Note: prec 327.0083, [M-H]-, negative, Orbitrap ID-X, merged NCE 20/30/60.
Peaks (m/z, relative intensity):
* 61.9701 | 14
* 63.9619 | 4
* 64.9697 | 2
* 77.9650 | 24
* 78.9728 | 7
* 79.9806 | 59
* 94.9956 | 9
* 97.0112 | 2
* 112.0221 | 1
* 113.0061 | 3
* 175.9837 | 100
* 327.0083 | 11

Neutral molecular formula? C10H11F3N2O3S2. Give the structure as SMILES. NS(=O)(=O)c1ccc(CC(=O)NC2(C(F)(F)F)CC2)s1.
